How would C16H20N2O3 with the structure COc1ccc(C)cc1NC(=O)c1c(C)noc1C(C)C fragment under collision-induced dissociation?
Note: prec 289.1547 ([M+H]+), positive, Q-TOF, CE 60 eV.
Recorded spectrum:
#1 77.0381 / 0.047 <C6H5+>
#2 78.0462 / 0.079 <C6H6+>
#3 82.0285 / 1.000 <C4H4NO+>
#4 91.0523 / 0.054 <C7H7+>
#5 93.0571 / 0.108 <C6H7N+>
#6 105.0342 / 0.034 <C7H5O+>
#7 107.0497 / 0.029 <C7H7O+>
#8 122.0583 / 0.059 <C7H8NO+>
#9 123.0679 / 0.053 <C7H9NO+>
#10 134.0596 / 0.032 <C8H8NO+>
#11 143.0620 / 0.033
#12 171.0550 / 0.205
CCS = 169.7
